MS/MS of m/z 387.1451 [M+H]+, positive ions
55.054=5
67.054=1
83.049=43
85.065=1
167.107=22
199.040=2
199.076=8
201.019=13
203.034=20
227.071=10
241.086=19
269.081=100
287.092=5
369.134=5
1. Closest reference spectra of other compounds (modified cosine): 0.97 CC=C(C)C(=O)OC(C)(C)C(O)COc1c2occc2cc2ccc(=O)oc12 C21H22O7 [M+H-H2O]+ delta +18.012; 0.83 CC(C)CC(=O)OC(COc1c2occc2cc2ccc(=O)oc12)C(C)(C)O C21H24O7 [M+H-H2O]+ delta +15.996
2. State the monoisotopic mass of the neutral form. 386.1366
3. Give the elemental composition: C21H22O7
4. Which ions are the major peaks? 269.081 C16H13O4+, 167.107 C10H15O2+, 83.049 C5H7O+
5. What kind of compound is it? Coumarins and derivatives / Furanocoumarins
6. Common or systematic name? Tomasin
7. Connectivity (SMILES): CC=C(C)C(=O)OC(COc1c2occc2cc2ccc(=O)oc12)C(C)(C)O
8. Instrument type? Orbitrap ID-X
9. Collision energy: NCE 20
